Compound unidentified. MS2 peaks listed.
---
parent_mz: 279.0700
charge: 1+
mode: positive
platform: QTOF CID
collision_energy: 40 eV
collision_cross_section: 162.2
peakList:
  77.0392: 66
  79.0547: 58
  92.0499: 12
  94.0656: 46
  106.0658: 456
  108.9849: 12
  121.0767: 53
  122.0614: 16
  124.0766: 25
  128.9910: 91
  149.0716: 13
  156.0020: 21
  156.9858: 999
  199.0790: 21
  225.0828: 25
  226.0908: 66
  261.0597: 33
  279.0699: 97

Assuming [M+H]+, subtracting the adduct gives 279.0700 - 1.0073 = 278.0627 Da for the neutral.
Of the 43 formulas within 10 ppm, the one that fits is C14H12ClFN2O (+1.8 ppm, RDBE 9).
Formulas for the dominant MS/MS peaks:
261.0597 C14H11ClFN2+, loss of water (H2O)
226.0908 C14H11FN2+, loss of ClH2O
156.9858 C7H3ClFO+, loss of C7H10N2
128.9910 C6H3ClF+, loss of C8H10N2O
94.0656 C6H8N+, loss of C8H5ClFNO
So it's Cc1ccc(CNC(=O)c2c(F)cccc2Cl)cn1, which fits C14H12ClFN2O.
